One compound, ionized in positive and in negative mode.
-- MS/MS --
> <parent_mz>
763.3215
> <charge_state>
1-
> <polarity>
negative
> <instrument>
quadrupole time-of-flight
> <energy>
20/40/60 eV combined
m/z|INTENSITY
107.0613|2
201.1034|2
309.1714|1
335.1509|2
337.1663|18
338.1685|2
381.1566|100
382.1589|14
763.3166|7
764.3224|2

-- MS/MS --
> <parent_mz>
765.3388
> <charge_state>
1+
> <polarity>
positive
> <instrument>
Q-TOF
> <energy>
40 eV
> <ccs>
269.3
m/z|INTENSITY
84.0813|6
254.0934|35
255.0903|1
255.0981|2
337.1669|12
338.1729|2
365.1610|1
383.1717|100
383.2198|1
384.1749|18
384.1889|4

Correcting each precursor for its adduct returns 382.1644 from 763.3215 as [2M-H]-; 382.1658 from 765.3388 as [2M+H]+.
1. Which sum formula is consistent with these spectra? C20H22N4O4
2. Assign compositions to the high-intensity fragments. from the [2M+H]+ precursor, 383.1717 C20H23N4O4+, 337.1669 C19H21N4O2+, 254.0934 C14H12N3O2+, 84.0813 C5H10N+
3. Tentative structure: Cc1ncc(C(=O)Nc2cccc(C(=O)N3CCCCC3C(=O)O)c2)c(C)n1
